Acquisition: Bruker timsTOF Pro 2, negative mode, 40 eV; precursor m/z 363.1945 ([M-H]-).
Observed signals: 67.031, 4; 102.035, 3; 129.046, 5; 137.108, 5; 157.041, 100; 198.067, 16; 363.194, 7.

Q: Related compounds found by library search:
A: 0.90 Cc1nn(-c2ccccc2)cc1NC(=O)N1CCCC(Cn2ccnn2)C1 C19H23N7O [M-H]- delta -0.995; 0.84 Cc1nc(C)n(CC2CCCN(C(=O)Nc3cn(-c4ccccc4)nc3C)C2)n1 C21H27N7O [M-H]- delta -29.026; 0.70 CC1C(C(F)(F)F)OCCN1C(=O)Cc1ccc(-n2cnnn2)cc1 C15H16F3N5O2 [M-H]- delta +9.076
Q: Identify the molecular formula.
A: C20H24N6O
Q: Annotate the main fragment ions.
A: 198.067 C11H8N3O-, 137.108 C8H13N2-, 67.031 C3H3N2-
Q: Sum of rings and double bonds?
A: 12
Q: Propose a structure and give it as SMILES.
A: Cc1nn(-c2ccccc2)cc1NC(=O)N1CCC(Cn2cccn2)CC1
